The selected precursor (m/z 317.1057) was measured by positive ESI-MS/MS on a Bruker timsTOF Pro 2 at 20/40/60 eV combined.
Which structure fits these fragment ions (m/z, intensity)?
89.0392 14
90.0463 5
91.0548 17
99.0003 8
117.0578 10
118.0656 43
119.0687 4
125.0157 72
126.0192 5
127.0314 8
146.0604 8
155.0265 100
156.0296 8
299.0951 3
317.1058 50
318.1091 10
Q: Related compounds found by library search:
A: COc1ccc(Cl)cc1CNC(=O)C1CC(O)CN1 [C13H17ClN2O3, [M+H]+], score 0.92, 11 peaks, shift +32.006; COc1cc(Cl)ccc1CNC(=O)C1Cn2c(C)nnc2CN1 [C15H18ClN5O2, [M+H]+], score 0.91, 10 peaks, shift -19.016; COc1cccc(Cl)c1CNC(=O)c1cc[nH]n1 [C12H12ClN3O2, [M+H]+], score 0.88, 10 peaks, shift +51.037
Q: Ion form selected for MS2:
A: [M+H]+
Q: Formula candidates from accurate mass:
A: C12H14F2N4O4 (+0.4 ppm), C17H17ClN2O2 (+1.8 ppm), C15H16N4O2S (-3.1 ppm), C10H14ClFN8O (+6.7 ppm), C18H12N4O2 (+7.6 ppm); 60 CHNOPSFCl formulas within 10 ppm
Q: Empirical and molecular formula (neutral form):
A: C17H17ClN2O2
Q: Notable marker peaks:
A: 125.0157 = chlorobenzyl, 91.0548 = benzyl/tropylium
Q: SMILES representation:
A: COc1c(Cl)cccc1CNC(=O)C1CCc2cccnc21
Q: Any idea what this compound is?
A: N-[(3-chloro-2-methoxyphenyl)methyl]-5H,6H,7H-cyclopenta[b]pyridine-7-carboxamide
